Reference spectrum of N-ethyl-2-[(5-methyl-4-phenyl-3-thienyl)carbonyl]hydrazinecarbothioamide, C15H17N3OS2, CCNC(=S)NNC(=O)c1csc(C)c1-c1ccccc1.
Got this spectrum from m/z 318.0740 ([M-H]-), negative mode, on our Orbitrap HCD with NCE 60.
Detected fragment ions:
TALL (above 30% of base peak): 71.9782 57.0088 173.0422 57.9751 69.0452 41.9980 | MEDIUM (5-30%): 172.0344 141.0703 231.0587 83.0244 101.0175 41.0141 197.0713
